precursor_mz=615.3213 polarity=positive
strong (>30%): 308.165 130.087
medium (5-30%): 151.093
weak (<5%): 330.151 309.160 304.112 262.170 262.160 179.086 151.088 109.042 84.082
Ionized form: [2M+H]+
Composition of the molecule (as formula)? C17H22FNO3
functional_groups: carboxylic acid, amide, benzene ring, pyrrolidine, aryl fluoride
Give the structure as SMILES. C(CC(C)C(=O)N1CCC(C)(C(=O)O)C1)c1ccccc1F
Instrument: Bruker timsTOF Pro 2
Energy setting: 40 eV
